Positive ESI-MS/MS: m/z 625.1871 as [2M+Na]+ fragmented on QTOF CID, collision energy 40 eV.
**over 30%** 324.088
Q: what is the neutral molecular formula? C13H19NO5S.
